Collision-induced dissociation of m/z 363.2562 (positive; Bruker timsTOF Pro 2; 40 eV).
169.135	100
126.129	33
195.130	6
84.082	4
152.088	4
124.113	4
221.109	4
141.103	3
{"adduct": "[M+H]+", "formula": "C20H31FN4O", "fragments": "221.109 C12H14FN2O+; 195.130 C11H16FN2+; 169.135 C9H17N2O+; 152.088 C9H11FN+; 126.129 C8H16N+; 124.113 C8H14N+; 84.082 C5H10N+", "diagnostic_ions": "84.082 = tetrahydropyridinium (piperidine type)", "groups": "tertiary amine; aniline nitrogen; urea; benzene ring; piperidine; piperazine; aryl fluoride", "smiles": "CCCN1CCC(NC(=O)N2CCN(c3ccccc3F)CC2C)CC1"}
